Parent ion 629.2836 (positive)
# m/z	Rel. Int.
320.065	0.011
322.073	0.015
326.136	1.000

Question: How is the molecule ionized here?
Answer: [2M+Na]+
Question: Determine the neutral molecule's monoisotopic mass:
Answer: 303.1471
Question: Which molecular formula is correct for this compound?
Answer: C17H21NO4
Question: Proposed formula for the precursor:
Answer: C34H42N2NaO8+
Question: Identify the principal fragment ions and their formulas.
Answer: 326.136 C17H21NNaO4+
Question: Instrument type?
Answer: Bruker timsTOF Pro 2
Question: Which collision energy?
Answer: 20 eV
Question: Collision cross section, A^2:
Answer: 236.3
